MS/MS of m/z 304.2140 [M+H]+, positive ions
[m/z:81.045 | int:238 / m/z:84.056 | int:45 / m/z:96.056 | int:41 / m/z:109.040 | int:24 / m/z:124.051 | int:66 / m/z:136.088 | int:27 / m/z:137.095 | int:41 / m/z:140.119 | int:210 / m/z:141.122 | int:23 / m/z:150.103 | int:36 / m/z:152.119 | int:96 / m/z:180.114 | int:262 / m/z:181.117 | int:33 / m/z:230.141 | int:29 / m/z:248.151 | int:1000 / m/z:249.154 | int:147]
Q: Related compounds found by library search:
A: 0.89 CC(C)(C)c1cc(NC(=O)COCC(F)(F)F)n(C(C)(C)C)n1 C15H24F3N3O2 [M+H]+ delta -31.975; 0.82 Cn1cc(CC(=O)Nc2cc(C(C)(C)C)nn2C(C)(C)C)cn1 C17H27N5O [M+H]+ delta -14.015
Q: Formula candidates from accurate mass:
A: C16H25N5O (+2.7 ppm), C14H30N3O2P (-2.8 ppm), C15H30ClN3O (-3.4 ppm), C15H29NO5 (+7.1 ppm), C13H29N5OS (-8.4 ppm); 8 CHNOPSFCl formulas within 10 ppm
Q: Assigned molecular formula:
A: C16H25N5O
Q: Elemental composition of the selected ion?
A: C16H26N5O+
Q: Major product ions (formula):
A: 248.151 C12H18N5O+, 180.114 C9H14N3O+, 152.119 C8H14N3+, 140.119 C7H14N3+, 81.045 C4H5N2+
Q: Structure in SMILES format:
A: c1cnn(CC(=O)Nc2cc(C(C)(C)C)nn2C(C)(C)C)c1
Q: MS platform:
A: Bruker timsTOF Pro 2
Q: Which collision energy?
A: 20/40/60 eV combined
Q: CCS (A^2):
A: 175.2
